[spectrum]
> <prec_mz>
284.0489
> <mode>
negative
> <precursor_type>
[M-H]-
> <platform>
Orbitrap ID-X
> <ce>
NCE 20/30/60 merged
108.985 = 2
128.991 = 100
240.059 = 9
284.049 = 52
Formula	C13H13ClFNO3
Precursor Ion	C13H12ClFNO3-
Fragments	240.059 C12H12ClFNO-, 128.991 C6H3ClF-
Smiles	O=C(O)C1CCCN(C(=O)c2c(F)cccc2Cl)C1
